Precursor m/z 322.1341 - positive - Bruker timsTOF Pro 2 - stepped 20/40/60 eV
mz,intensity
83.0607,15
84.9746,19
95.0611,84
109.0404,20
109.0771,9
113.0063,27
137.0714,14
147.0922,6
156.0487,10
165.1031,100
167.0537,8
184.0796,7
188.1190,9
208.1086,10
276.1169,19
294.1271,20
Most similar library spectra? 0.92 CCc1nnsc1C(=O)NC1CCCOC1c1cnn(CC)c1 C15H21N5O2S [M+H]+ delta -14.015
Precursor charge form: [M+H]+
Candidate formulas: C10H22ClF2N3O4 (+0.4 ppm), C14H19N5O2S (+2.7 ppm), C11H17F2N5O4 (+6.1 ppm), C7H19F3N7O2P (-6.8 ppm), C14H16FN5O3 (+9.7 ppm); 46 CHNOPSFCl formulas within 10 ppm
Formula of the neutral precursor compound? C14H19N5O2S
Resolved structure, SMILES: CCc1nnsc1C(=O)NC1CCCOC1c1cnn(C)c1
